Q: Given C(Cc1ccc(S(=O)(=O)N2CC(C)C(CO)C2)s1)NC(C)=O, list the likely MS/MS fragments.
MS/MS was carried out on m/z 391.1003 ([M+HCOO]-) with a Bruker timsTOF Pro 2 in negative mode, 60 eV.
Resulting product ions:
m/z 94.9951 7% (C5H3S-); 97.0123 54% (C5H5S-); 112.0760 100% (C6H10NO-); 114.0903 76% (C6H12NO-); 175.9862 26%; 178.0552 17%; 213.0669 7%; 273.0907 7%
Ion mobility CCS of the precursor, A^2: 179.8
